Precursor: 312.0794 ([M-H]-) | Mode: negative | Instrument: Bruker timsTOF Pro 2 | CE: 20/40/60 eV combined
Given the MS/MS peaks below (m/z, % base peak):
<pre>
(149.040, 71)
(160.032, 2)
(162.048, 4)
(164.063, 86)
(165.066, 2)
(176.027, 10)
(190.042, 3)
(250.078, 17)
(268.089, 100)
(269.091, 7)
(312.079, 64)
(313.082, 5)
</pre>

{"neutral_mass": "313.0863", "precursor_ion": "C16H11FN3O3-", "fragments": "268.089 C15H11FN3O-, 250.078 C15H9FN3-, 176.027 C8H3FN3O-, 164.063 C8H7FN3-, 162.048 C8H5FN3-", "formula": "C16H12FN3O3", "name": "3-[(5-fluoro-1-methyl-1H-1,3-benzodiazol-2-yl)carbamoyl]benzoic acid", "smiles": "Cn1c(NC(=O)c2cccc(C(=O)O)c2)nc2cc(F)ccc21"}
